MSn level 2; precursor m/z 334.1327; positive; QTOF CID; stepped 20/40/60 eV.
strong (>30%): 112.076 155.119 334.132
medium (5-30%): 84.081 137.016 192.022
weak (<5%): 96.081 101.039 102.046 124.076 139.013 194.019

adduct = [M+H]+
formula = C17H20ClN3O2
name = 1-{[5-(2-chlorophenyl)-1,3-oxazol-2-yl]methyl}-N-methylpiperidine-3-carboxamide
smiles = c1cccc(-c2cnc(CN3CCCC(C(=O)NC)C3)o2)c1Cl
